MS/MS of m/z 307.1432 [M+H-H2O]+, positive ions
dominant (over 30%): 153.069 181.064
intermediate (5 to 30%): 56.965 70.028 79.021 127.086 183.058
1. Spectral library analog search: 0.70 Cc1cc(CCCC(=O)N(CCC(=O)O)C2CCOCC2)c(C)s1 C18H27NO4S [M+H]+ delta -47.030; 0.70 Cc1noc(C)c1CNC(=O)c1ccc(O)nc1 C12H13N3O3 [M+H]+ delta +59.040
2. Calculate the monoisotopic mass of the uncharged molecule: 324.1474
3. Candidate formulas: C16H24ClF3O (-0.9 ppm), C19H20N2O3 (-2.8 ppm), C11H22ClFN6O2 (-3.7 ppm), C12H20N8OS (-4.9 ppm); 22 CHNOPSFCl formulas within 5 ppm
4. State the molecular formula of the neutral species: C19H20N2O3
5. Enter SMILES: c1(C(=O)O)ccccc1-c1ccccc1C(=O)N1CCN(C)CC1
6. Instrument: Orbitrap ID-X
7. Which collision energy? 60% (normalized)
